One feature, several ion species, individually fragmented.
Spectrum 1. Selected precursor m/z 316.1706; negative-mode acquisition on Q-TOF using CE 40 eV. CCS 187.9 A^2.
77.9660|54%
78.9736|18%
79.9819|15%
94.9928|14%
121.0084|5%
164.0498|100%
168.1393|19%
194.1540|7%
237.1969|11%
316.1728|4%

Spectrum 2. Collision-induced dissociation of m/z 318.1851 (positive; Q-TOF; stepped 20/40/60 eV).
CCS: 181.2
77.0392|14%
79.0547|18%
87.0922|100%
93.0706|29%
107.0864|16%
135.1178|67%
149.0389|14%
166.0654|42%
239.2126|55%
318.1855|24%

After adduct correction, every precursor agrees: 317.1779 from 316.1706 as [M-H]-, 317.1778 from 318.1851 as [M+H]+.
{"formula": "C14H27N3O3S", "fragments": "from the [M+H]+ precursor, 239.2126 C14H27N2O+; 135.1178 C10H15+; 93.0706 C7H9+; 87.0922 C4H11N2+; 79.0547 C6H7+", "smiles": "O=S(N)(=O)N1CCN(C(=O)CCCC2CCCCC2)CC1"}
